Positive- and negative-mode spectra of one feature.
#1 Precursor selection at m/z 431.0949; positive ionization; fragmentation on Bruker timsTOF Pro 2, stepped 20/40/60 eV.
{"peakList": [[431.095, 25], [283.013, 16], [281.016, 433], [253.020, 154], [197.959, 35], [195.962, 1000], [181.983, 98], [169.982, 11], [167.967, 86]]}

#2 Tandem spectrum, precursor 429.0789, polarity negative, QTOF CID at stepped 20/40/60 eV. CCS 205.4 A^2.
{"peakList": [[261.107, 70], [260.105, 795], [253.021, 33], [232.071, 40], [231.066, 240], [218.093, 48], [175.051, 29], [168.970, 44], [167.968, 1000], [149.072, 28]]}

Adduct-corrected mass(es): 430.0876 from 431.0949 as [M+H]+; 430.0862 from 429.0789 as [M-H]-.
Question: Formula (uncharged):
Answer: C20H19ClN4O3S
Question: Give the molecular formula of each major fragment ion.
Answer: from the [M+H]+ precursor, 253.020 C11H10ClN2OS+; 195.962 C8H3ClNOS+; 167.967 C7H3ClNS+
Question: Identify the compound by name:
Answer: 2-(1-{4-chlorothieno[2,3-c]pyridin-2-yl}-N-ethylformamido)-N-(4-acetamidophenyl)acetamide
Question: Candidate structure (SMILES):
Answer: CCN(CC(=O)Nc1ccc(NC(C)=O)cc1)C(=O)c1cc2c(Cl)cncc2s1
